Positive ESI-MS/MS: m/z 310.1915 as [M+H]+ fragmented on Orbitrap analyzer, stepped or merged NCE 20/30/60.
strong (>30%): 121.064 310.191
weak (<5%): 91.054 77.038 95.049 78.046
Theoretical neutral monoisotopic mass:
309.1841
Precursor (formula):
C19H24N3O+
Which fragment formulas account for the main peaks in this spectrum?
121.064 C8H9O+, 91.054 C7H7+
Propose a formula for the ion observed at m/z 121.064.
C8H9O+
Loss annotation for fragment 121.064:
C11H15N3
Characteristic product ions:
121.064 = methoxybenzyl; 91.054 = benzyl/tropylium
Identify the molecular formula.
C19H23N3O
How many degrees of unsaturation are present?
10
What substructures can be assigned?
methoxy, benzene ring, imidazole
What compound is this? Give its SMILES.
CCCCn1c(NCc2ccc(OC)cc2)nc2ccccc21
